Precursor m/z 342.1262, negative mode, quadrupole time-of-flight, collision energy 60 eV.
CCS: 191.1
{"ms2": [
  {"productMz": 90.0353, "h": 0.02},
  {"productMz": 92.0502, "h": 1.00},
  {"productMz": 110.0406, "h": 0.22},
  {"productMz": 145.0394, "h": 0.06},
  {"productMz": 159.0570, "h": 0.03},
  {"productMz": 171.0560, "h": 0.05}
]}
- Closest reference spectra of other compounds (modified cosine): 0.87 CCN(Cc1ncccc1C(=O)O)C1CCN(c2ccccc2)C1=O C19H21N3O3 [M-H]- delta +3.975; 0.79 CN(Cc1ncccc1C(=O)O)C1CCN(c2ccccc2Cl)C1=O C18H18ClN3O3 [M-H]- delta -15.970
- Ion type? [M-H]-
- Provide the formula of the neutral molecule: C18H18FN3O3
- Compound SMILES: c1ccc(C(=O)O)c(CN(C)C2CCN(c3ccccc3F)C2=O)n1
- Any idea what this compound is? 2-({[1-(2-fluorophenyl)-2-oxopyrrolidin-3-yl](methyl)amino}methyl)pyridine-3-carboxylic acid
